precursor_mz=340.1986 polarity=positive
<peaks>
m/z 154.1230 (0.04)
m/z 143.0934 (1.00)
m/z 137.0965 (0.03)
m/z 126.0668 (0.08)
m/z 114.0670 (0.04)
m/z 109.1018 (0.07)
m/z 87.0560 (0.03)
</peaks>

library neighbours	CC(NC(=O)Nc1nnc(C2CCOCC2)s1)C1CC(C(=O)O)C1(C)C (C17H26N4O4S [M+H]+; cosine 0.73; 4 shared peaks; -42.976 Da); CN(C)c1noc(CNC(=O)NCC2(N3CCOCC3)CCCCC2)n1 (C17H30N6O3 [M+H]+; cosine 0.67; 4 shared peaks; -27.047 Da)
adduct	[M+H]+
neutral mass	339.1907
candidate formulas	C15H25N5O4 (+2.0 ppm), C14H30ClN3O4 (-3.4 ppm), C14H29NO8 (+5.9 ppm); 26 CHNOPSFCl formulas within 10 ppm
formula	C15H25N5O4
rdbe	6
groups	carboxylic acid; urea
smiles	CC(NC(=O)NCc1nc(N(C)C)no1)C1CC(C(=O)O)C1(C)C
instrument	Bruker timsTOF Pro 2
collision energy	20 eV
ccs	178.8
